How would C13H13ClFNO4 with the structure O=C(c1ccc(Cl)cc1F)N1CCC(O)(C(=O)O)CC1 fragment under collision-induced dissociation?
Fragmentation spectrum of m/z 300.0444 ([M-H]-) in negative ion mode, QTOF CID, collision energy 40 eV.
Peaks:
MZ	norm. int.	ion
128.9913	1.00	C6H3ClF-
171.9962	0.33
108.9843	0.33	C6H2Cl-
178.0058	0.21	C9H5ClNO-
118.0309	0.16
300.0437	0.11	C13H12ClFNO4-
200.0718	0.06	C12H10NO2-
192.0203	0.04	C10H7ClNO-
96.0449	0.04	C5H6NO-
69.0329	0.04	C4H5O-
220.0795	0.04	C12H11FNO2-
220.0742	0.03
Ion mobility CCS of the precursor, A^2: 168.9
